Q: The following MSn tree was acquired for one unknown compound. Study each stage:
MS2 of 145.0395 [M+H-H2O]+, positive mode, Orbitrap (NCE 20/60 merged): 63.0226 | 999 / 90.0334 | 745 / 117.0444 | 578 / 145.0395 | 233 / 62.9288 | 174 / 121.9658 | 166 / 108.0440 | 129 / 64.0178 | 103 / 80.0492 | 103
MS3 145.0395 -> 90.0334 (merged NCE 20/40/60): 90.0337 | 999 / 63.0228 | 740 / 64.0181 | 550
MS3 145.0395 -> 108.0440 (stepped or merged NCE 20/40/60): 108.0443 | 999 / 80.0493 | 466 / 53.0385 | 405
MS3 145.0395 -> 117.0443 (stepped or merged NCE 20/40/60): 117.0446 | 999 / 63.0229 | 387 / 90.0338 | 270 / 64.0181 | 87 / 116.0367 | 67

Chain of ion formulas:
C8H5N2O+ -(C2HNO)-> C6H4N+
C8H5N2O+ -(CO)-> C7H5N2+
Top-ranked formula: C8H6N2O2
Compound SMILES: n1cccc2[nH]cc(C(=O)O)c12
